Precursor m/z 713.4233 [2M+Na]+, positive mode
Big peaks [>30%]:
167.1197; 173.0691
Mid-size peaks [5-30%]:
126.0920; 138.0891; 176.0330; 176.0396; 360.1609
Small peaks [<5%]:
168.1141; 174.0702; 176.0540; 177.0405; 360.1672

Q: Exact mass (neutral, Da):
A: 345.2165
Q: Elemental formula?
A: C18H27N5O2
Q: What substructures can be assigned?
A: amide, secondary amine, pyrazole
Q: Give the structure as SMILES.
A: CCn1cc(C2OCCCC2NCc2ccc(C(=O)N(C)C)[nH]2)cn1
Q: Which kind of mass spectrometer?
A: Bruker timsTOF Pro 2
Q: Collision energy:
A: 60 eV
Q: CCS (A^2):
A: 263.4
